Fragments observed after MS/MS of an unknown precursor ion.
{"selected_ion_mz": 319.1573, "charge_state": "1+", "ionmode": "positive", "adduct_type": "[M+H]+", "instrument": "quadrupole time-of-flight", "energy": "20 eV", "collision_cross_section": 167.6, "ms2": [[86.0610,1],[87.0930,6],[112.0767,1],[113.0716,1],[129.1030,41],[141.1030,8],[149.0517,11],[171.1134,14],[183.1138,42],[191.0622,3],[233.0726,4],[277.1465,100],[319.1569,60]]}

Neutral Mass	318.1492
Precursor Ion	C16H20FN4O2+
Fragments	277.1465 C14H18FN4O+, 183.1138 C9H15N2O2+, 129.1030 C6H13N2O+
Formula	C16H19FN4O2
Rdbe	9
Groups	amide; aniline nitrogen; nitrile; benzene ring; piperazine; aryl fluoride
Smiles	CC(=O)N1CCN(C(=O)CCNc2cccc(F)c2C#N)CC1
